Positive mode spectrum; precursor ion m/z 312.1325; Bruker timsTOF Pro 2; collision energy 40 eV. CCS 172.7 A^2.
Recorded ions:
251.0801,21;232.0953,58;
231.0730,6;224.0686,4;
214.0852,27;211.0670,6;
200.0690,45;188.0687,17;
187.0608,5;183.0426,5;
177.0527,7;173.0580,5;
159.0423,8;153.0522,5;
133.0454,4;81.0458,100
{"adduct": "[M+H]+", "neutral_mass": "311.1245", "fragments": "232.0953 C11H13F3NO+; 214.0852 C11H11F3N+; 200.0690 C10H9F3N+", "formula": "C15H16F3N3O", "rdbe": "8", "smiles": "FC(F)(F)c1ccc(C2CN(Cc3cc[nH]n3)CCO2)cc1"}
